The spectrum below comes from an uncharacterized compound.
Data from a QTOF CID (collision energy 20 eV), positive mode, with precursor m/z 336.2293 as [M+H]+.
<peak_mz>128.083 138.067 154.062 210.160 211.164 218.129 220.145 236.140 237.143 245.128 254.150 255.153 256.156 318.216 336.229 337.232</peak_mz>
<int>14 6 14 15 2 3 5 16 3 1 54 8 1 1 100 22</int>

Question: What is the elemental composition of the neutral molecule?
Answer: C18H29N3O3
Question: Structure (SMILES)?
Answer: Cc1c(NC(=O)C(C)(O)C2CCC2)c(=O)n(C2CCCCC2)n1C
